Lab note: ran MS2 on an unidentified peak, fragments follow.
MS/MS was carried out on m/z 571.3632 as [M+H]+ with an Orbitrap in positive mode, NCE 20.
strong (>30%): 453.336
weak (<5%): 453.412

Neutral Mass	570.3557
Precursor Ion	C34H51O7+
Fragments	453.336 C30H45O3+
Formula	C34H50O7
Rdbe	10
Class	Prenol lipids / Triterpenoids
Groups	carboxylic acid, ester, ketone
Name	carbenoxolone
Smiles	CC1(C(=O)O)CCC2(C)CCC3(C)C(=CC(=O)C4C5(C)CCC(OC(=O)CCC(=O)O)C(C)(C)C5CCC43C)C2C1
